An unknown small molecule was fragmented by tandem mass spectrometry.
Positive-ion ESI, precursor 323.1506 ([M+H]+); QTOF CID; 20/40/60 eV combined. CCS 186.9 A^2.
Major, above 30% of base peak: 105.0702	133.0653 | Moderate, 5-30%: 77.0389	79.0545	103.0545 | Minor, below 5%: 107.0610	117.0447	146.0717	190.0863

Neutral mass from [M+H]+: 323.1506 - 1.0073 = 322.1433 Da.
39 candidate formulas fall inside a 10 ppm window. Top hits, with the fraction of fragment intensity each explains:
C11H18N10S -1.0 ppm, 100%
C18H18N4O2 +1.1 ppm, 100%
C13H19ClN8 +3.7 ppm, 100%
The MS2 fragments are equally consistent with C18H18N4O2 and with C11H18N10S; C18H18N4O2 is the formula (+1.1 ppm, RDBE 12).
Product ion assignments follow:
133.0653 C9H9O+, loss of C9H10N4O
105.0702 C8H9+, loss of C10H10N4O2
103.0545 C8H7+, loss of C10H12N4O2
77.0389 C6H5+, loss of C12H14N4O2; phenyl
Candidate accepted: Cc1cccc(C)c1C(=O)NCC(=O)Nc1ccc2c[nH]nc2c1, C18H18N4O2.
